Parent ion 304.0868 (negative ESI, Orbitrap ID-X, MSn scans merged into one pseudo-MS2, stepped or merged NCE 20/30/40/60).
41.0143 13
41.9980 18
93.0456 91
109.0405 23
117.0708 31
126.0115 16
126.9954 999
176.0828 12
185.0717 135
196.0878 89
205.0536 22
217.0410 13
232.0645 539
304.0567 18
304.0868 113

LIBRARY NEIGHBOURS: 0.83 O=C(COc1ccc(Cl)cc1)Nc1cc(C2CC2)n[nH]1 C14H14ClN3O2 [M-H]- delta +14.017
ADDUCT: [M-H]-
FORMULA: C15H16ClN3O2
SMILES: CC(Oc1cccc(Cl)c1)C(=O)NCc1cc(C)ncn1
